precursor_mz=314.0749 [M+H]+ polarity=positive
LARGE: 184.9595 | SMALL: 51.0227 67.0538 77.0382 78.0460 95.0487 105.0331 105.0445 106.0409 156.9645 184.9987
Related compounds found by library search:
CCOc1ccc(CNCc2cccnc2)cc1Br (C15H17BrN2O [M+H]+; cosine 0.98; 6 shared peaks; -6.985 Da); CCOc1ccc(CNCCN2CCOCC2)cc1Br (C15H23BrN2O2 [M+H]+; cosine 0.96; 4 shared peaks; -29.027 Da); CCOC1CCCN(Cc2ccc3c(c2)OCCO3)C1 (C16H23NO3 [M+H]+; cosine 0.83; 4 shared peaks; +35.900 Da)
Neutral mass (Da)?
313.0677
Predicted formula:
C14H20BrNO2
Which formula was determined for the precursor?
C14H21BrNO2+
For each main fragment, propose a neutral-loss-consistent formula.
184.9595 C7H6BrO+
Molecular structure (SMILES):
CCOc1ccc(CNCC2CCCO2)cc1Br
Instrument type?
Orbitrap ID-X
Collision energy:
NCE 60
